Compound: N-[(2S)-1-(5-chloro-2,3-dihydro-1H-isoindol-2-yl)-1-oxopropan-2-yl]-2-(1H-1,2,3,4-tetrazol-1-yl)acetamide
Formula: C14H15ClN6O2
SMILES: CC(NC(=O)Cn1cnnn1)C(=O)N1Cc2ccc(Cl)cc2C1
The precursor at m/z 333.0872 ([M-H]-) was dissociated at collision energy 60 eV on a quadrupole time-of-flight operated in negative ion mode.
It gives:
(69.0197,0.05); (80.0262,0.10); (96.0205,0.07); (98.0362,0.45); (98.0474,0.06);
(109.0284,0.04); (110.0265,0.05); (112.0414,0.03); (124.0515,0.60); (125.0173,0.11);
(142.0298,0.11); (149.0049,0.06); (150.0118,1.00); (152.0467,0.18); (190.0190,0.03);
(206.0381,0.06)
